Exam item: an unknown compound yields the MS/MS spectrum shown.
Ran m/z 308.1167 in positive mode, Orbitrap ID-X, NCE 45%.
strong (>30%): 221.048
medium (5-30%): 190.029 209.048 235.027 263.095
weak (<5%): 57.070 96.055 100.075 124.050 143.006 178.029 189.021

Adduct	[M+H]+
Neutral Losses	CH3NO (formamide (or NH3 + CO)) to 263.095
Formula	C15H18ClN3O2
Smiles	COc1ccc2ncc(Cl)c(NCC(C)(C)C(N)=O)c2c1
Name	3-[(3-chloro-6-methoxyquinolin-4-yl)amino]-2,2-dimethylpropanamide
